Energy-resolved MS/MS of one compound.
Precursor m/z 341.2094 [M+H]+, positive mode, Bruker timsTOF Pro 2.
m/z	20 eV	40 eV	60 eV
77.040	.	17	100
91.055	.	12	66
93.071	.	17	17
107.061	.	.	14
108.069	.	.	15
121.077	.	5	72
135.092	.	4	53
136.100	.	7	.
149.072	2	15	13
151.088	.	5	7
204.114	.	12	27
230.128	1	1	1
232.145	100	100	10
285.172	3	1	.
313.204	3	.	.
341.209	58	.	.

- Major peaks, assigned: 232.145 C13H18N3O+; 204.114 C11H14N3O+; 149.072 C8H9N2O+; 135.092 C8H11N2+; 121.077 C7H9N2+; 108.069 C6H8N2+; 107.061 C6H7N2+
- Give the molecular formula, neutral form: C18H24N6O
- Write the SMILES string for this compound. CCc1nnc(C)cc1C(=O)N1CCCC1Cn1cc(C2CC2)nn1
